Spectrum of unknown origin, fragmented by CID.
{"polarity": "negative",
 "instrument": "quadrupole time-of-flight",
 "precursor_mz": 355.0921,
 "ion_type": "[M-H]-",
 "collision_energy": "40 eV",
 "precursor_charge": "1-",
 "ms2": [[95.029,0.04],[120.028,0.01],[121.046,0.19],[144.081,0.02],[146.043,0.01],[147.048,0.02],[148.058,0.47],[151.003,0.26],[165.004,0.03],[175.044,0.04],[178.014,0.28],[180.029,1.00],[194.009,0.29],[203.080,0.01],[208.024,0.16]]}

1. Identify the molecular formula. C19H17FN2O2S
2. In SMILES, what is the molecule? CCc1ccc(NC(=O)Cn2c(-c3cccc(F)c3)csc2=O)cc1
